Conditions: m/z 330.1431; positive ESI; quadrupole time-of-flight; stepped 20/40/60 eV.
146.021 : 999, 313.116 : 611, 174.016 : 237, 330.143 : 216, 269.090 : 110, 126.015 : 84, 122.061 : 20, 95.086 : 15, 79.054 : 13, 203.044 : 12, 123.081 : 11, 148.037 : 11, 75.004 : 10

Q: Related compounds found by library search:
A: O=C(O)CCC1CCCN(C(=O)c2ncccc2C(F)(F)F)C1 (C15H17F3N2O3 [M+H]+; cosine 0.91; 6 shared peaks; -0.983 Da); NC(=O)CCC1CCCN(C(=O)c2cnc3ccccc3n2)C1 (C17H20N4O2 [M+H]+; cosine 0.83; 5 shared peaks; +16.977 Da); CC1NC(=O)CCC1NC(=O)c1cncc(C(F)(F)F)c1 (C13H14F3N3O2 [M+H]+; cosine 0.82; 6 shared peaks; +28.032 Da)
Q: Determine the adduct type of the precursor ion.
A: [M+H]+
Q: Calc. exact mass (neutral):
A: 329.1351
Q: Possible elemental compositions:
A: C15H18F3N3O2 (+2.2 ppm), C9H21ClFN7O3 (-6.1 ppm), C10H16F5N7 (-8.8 ppm), C15H24ClN3OS (+9.0 ppm); 47 CHNOPSFCl formulas within 10 ppm
Q: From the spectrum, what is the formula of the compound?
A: C15H18F3N3O2
Q: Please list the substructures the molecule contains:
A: amide; pyridine; trifluoromethyl
Q: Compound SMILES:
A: NC(=O)CC1CCCN(C(=O)c2ncccc2C(F)(F)F)CC1
